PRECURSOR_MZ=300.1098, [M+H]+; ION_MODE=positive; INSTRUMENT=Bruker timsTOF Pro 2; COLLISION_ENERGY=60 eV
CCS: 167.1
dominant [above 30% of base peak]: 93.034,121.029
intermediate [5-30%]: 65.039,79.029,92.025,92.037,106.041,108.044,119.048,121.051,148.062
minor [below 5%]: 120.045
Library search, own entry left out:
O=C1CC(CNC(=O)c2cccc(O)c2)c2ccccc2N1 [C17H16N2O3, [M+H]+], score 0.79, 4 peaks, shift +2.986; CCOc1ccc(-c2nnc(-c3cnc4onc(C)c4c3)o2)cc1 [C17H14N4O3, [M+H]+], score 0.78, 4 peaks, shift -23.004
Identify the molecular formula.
C14H13N5O3
Write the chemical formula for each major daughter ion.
148.062 C6H6N5+, 108.044 C6H6NO+, 106.041 C5H4N3+, 93.034 C6H5O+, 65.039 C5H5+
double_bond_equivalents:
11
Structure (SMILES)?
COCc1ncc(-c2noc(-c3ccccc3O)n2)c(N)n1
